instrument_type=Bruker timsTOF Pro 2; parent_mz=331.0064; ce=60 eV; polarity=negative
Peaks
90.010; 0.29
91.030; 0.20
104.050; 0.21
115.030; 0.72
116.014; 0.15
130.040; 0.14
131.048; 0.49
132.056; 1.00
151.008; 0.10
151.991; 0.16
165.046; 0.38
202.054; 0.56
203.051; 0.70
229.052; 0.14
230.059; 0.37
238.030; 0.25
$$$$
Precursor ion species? [M-H]-
Formula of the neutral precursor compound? C14H9ClN4O2S
Assigned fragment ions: 132.056 C7H6N3-, 130.040 C7H4N3-, 115.030 C7H3N2-, 104.050 C7H6N-
SMILES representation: c1(S(=O)(=O)Nc2cccc3[nH]ncc23)ccc(C#N)cc1Cl
Name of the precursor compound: 2-chloro-4-cyano-N-(1H-indazol-4-yl)benzene-1-sulfonamide
